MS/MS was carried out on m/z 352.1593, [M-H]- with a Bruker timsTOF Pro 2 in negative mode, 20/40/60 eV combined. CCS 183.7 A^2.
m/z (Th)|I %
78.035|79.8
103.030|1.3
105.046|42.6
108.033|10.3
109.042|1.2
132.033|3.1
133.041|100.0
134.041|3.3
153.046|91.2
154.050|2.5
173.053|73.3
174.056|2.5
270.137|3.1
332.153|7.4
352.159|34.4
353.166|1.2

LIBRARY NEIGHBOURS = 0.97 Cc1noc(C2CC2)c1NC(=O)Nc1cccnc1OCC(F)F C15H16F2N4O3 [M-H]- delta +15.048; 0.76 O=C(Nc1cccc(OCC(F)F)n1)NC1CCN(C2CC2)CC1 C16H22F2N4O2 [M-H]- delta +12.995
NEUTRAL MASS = 353.1663
FORMULA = C16H21F2N5O2
PRECURSOR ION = C16H20F2N5O2-
FRAGMENTS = 332.153 C16H19FN5O2-; 270.137 C14H16N5O-; 173.053 C7H7F2N2O-; 153.046 C7H6FN2O-; 133.041 C7H5N2O-; 105.046 C6H5N2-; 78.035 C5H4N-
NEUTRAL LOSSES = FH (hydrogen fluoride) to 332.153
GROUPS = urea, pyridine, pyrazole
SMILES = Cc1nn(C)c(C)c1CCNC(=O)Nc1cccnc1OCC(F)F
